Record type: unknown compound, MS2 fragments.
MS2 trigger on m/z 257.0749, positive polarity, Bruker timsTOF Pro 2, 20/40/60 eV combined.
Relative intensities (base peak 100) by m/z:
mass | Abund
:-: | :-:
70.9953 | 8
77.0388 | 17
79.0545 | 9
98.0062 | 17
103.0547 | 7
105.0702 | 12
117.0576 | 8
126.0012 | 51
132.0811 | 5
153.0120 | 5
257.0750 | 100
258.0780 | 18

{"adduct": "[M+H]+", "fragments": "105.0702 C8H9+, 79.0545 C6H7+, 77.0388 C6H5+", "formula": "C14H12N2OS", "groups": "benzene ring; thiophene; pyrimidine", "smiles": "s1ccc2ncnc(Oc3cc(C)ccc3C)c12"}
